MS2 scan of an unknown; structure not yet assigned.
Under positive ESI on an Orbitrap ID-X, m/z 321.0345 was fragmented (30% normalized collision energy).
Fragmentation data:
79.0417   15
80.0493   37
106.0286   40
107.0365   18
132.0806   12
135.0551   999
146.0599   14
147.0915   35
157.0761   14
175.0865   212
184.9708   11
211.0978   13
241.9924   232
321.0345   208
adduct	[M+H]+
fragments	241.9924 C8H9BrN3O+, 175.0865 C10H11N2O+, 135.0551 C7H7N2O+
formula	C13H13BrN4O
groups	amide, pyridine, pyrazole, aryl bromide
smiles	O=C(c1ccncc1)N1CC(Cn2cc(Br)cn2)C1
